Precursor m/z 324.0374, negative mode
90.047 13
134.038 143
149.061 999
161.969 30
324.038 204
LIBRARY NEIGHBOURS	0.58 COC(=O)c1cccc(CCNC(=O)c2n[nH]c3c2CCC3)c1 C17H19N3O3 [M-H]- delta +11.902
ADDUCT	[M-H]-
FORMULA	C14H15NO4S2
FRAGMENTS	161.969 C4H4NO2S2-; 149.061 C9H9O2-; 134.038 C8H6O2-
SMILES	COC(=O)c1ccc(CCNS(=O)(=O)c2cccs2)cc1
INSTRUMENT	Bruker timsTOF Pro 2
COLLISION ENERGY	20 eV
CCS	177.7
